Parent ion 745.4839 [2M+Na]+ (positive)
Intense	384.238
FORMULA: C19H31N5O2
FRAGMENTS: 384.238 C19H31N5NaO2+
GROUPS: amide, tertiary amine, pyrrolidine
SMILES: CN(C)c1noc(CN2CCCC2C(=O)N2CCCC2C2CCCC2)n1
NAME: 5-{[(2S)-2-(2-cyclopentylpyrrolidine-1-carbonyl)pyrrolidin-1-yl]methyl}-N,N-dimethyl-1,2,4-oxadiazol-3-amine
INSTRUMENT: Bruker timsTOF Pro 2
COLLISION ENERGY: 20/40/60 eV combined
CCS: 263.0
